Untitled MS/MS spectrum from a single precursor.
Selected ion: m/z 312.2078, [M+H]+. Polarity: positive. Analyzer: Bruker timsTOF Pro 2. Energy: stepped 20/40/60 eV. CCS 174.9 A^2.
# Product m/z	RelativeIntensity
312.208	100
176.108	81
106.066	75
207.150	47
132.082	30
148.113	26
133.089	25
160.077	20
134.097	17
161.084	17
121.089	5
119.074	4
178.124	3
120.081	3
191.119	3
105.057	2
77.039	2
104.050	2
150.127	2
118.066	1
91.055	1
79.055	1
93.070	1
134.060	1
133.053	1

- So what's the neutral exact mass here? 311.1998
- Formula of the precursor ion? C19H26N3O+
- Major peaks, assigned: 207.150 C12H19N2O+, 176.108 C11H14NO+, 106.066 C7H8N+
- What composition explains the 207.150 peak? C12H19N2O+
- m/z 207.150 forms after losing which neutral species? C7H7N
- What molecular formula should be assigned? C19H25N3O
- What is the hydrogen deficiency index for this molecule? 9
- What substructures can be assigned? amide; pyridine
- Identify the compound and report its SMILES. CCc1nc(C(C)C)ccc1C(=O)N(C)CCc1ccncc1
